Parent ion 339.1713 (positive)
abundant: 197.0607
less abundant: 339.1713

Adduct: [M+H]+
Neutral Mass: 338.1630
Candidate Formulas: C17H29ClF2S (-1.9 ppm), C19H27ClO3 (-2.5 ppm), C20H22N2O3 (+2.9 ppm); 45 CHNOPSFCl formulas within 10 ppm
Formula: C20H22N2O3
Fragments: 197.0607 C13H9O2+
Rdbe: 11
Smiles: CC(=O)N1CCCN(C(=O)c2ccc(Oc3ccccc3)cc2)CC1
Name: 1-[4-(4-phenoxybenzoyl)-1,4-diazepan-1-yl]ethan-1-one
Instrument: Bruker timsTOF Pro 2
Collision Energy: 20 eV
Ccs: 183.9
